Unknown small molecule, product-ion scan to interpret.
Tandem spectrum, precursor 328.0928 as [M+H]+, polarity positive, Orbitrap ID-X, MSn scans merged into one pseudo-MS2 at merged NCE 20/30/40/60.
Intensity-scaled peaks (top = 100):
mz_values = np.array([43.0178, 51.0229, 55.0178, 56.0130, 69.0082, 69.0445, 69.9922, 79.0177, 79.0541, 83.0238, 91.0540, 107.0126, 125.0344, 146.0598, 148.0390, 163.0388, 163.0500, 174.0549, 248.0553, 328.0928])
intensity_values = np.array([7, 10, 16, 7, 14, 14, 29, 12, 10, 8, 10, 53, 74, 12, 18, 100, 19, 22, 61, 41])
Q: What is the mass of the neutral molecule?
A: 327.0855
Q: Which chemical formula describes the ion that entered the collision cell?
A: C16H14N3O5+
Q: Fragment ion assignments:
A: 174.0549 C10H8NO2+; 148.0390 C8H6NO2+; 146.0598 C9H8NO+; 125.0344 C5H5N2O2+; 107.0126 C6H3O2+; 79.0541 C6H7+; 79.0177 C5H3O+; 69.0445 C3H5N2+
Q: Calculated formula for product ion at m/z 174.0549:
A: C10H8NO2+
Q: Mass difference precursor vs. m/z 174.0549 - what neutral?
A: C6H6N2O3
Q: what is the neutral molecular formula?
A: C16H13N3O5
Q: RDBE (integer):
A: 12
Q: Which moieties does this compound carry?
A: amide, benzene ring
Q: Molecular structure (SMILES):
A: Cc1cc(NC(=O)c2cc(-c3ccc4c(c3)OCCO4)on2)no1
